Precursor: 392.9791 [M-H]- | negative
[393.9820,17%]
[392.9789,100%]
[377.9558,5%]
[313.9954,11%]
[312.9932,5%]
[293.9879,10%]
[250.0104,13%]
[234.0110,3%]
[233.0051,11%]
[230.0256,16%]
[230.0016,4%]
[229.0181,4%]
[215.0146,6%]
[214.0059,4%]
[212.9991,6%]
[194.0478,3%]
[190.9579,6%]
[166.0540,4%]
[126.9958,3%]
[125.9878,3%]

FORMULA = C13H12ClFN2O5S2
FRAGMENTS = 377.9558 C12H8ClFN2O5S2-; 313.9954 C12H9FNO4S2-; 250.0104 C12H9ClNOS-; 190.9579 C6H4ClO3S-
SMILES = COc1ccc(S(=O)(=O)Nc2ccc(S(N)(=O)=O)cc2F)cc1Cl
INSTRUMENT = Bruker timsTOF Pro 2
COLLISION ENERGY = stepped 20/40/60 eV
CCS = 185.5
